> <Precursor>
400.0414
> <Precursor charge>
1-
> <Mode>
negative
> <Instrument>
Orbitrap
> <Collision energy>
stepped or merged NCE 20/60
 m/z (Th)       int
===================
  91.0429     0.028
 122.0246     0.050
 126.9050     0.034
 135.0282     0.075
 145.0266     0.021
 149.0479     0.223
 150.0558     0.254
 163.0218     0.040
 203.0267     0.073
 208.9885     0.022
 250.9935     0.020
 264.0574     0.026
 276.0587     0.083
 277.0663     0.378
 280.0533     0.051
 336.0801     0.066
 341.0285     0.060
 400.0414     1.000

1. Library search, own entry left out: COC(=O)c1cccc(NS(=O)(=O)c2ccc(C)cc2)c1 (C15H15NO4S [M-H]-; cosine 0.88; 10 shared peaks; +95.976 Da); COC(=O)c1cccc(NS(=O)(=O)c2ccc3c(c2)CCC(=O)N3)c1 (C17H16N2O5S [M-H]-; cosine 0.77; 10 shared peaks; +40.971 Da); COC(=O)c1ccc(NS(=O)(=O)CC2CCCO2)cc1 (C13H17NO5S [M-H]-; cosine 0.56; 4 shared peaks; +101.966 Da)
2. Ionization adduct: [M-H]-
3. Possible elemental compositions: C11H12FN9O3S2 (-0.4 ppm), C20H16ClNO4S (-0.4 ppm), C11H20N3O7PS2 (+1.6 ppm), C9H12F5N3O9 (-1.7 ppm); 105 CHNOPSFCl formulas within 5 ppm
4. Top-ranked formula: C20H16ClNO4S
5. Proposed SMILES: COC(=O)c1ccc(NS(=O)(=O)c2ccc(-c3ccc(Cl)cc3)cc2)cc1
